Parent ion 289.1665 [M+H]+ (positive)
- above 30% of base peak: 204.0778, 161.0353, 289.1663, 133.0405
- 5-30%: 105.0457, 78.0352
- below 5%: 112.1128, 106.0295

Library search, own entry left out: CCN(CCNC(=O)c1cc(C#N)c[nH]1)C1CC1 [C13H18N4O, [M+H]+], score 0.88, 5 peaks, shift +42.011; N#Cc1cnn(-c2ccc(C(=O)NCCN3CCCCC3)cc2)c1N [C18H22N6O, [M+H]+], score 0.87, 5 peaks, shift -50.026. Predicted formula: C15H20N4O2. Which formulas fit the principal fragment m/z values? 204.0778 C10H10N3O2+; 161.0353 C8H5N2O2+; 133.0405 C7H5N2O+; 105.0457 C6H5N2+. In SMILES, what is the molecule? Nc1nc2cc(C(=O)NCCN3CCCCC3)ccc2o1. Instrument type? Bruker timsTOF Pro 2. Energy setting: 20/40/60 eV combined. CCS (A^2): 171.3.
